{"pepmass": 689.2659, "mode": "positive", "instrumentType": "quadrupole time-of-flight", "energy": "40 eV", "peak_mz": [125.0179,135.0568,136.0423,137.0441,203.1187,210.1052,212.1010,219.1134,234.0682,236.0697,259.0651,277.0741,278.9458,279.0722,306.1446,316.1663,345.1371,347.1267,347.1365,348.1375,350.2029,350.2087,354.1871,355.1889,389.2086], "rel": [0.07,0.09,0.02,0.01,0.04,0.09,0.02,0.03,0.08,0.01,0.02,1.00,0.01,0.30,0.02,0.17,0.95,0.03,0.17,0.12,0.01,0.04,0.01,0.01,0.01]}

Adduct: [2M+H]+
Formula: C19H21ClN2O2
Precursor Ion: C38H43Cl2N4O4+
Groups: amide; benzene ring; pyridine; aryl chloride
Smiles: c1(CN(C(=O)c2c[nH]c(C)cc2=O)C2CCCC2)ccccc1Cl
